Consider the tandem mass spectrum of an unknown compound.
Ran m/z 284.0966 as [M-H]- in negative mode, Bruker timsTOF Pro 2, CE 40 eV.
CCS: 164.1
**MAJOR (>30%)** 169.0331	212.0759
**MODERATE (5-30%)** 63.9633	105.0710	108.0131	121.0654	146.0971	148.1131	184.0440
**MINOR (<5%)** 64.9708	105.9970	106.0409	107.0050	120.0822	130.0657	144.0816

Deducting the [M-H]- adduct from the precursor gives 284.0966 + 1.0073 = 285.1039 Da.
28 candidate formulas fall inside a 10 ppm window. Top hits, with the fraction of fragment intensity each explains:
C11H13F2N5O2 +0.5 ppm, 93%
C12H17FN3O2P -1.3 ppm, 97%
C13H19NO4S +1.4 ppm, 100%
C7H20N5O3PS +5.0 ppm, 98%
C11H18F3NO2S +10.0 ppm, 95%
Most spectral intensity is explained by C13H19NO4S; it sits at +1.4 ppm with RDBE 5.
Interpreting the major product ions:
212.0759 C10H14NO2S-, loss of C3H4O2
184.0440 C8H10NO2S-, loss of C5H8O2
169.0331 C8H9O2S-, loss of C5H9NO2
108.0131 C2H6NO2S-, loss of C11H12O2
105.0710 C8H9-, loss of C5H9NO4S
Substructures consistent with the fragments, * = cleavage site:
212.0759 *N(CC)S(=O)(=O)c1ccccc1CC
169.0331 *S(=O)(=O)c1ccccc1CC
108.0131 *N(CC)S(*)(=O)=O
105.0710 *c1ccccc1CC
Annotation: CCc1ccccc1S(=O)(=O)N(CC)C(C)C(=O)O, C13H19NO4S
